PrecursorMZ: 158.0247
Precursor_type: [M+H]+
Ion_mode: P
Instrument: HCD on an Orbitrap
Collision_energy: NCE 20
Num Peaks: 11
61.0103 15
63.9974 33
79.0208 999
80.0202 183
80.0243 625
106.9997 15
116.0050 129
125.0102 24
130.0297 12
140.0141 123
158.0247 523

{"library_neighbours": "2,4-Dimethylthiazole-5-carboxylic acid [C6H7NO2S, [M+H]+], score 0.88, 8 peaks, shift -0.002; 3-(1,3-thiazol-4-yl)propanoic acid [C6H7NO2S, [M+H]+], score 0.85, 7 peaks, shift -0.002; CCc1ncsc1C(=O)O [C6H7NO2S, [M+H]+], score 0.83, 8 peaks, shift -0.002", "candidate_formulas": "C3H9Cl2N3 (+0.5 ppm), C6H4FNO3 (-0.6 ppm), C4H6F3NS (+0.8 ppm)", "formula": "C6H4FNO3"}
